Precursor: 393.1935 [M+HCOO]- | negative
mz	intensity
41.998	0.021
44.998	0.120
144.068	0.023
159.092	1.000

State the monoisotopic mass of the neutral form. 348.1950
Formula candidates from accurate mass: C21H24N4O (+0.8 ppm), C13H25F5N4O (+1.3 ppm), C11H22F2N10O (+2.0 ppm), C16H24F4N4 (+4.6 ppm); 17 CHNOPSFCl formulas within 5 ppm
So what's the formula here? C21H24N4O
Suggested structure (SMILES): Cc1ccc(NC(=O)N2CC(n3c(C(C)C)nc4ccccc43)C2)cc1
MS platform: Orbitrap ID-X
Which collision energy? NCE 60%
